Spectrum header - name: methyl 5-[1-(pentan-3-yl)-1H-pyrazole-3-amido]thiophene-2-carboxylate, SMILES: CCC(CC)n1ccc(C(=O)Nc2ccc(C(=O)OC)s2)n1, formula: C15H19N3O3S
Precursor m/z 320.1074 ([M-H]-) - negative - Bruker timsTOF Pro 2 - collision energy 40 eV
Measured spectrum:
> 30 % | 95.9909 [C4H2NS-],123.9861 [C5H2NOS-],137.1077 [C8H13N2-],155.0044 [C6H5NO2S-],250.0296 [C10H8N3O3S-]
5–30 % | 191.0167,261.0930,320.1068 [C15H18N3O3S-]
CCS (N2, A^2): 186.9
